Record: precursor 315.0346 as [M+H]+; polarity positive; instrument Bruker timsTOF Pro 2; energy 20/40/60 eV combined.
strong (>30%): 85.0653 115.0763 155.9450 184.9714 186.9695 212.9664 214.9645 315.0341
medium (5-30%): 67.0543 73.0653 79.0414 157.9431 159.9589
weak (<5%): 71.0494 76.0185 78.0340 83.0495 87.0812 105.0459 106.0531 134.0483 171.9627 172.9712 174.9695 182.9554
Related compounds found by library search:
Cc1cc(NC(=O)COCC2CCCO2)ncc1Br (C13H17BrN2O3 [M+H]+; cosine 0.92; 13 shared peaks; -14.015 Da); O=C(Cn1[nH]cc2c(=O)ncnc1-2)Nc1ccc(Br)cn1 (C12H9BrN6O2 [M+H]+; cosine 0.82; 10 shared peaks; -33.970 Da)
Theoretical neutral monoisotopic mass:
314.0266
Neutral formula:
C12H15BrN2O3
Any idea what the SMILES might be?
c1(NC(=O)COCC2CCCO2)ccc(Br)cn1
